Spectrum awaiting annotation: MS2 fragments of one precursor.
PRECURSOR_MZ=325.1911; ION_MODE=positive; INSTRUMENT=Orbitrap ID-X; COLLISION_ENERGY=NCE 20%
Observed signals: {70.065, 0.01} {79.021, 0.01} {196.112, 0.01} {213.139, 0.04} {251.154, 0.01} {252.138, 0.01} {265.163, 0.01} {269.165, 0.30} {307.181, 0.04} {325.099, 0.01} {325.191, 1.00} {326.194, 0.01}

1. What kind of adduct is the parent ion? [M+H]+
2. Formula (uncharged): C20H24N2O2
3. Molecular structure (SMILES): c1(-c2ccc(NC(=O)CC)c(C)c2)ccc(NC(=O)CC)c(C)c1
4. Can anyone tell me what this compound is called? N-[3,3'-dimethyl-4'-(propionylamino)[1,1'-biphenyl]-4-yl]propanamide
